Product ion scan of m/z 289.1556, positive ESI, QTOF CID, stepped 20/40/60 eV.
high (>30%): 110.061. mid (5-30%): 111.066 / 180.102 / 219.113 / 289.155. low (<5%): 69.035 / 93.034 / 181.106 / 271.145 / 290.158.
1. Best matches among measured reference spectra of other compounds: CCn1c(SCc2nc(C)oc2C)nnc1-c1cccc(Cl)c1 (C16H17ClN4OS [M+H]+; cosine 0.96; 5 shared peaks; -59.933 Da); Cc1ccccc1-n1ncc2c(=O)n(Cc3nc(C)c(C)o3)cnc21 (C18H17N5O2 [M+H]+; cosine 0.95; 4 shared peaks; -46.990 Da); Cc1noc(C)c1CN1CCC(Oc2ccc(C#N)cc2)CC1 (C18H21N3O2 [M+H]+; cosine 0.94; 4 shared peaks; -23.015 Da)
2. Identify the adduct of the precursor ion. [M+H]+
3. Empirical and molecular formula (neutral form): C16H20N2O3
4. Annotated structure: C(=O)(Nc1cccc(OCc2nc(C)c(C)o2)c1)C(C)C
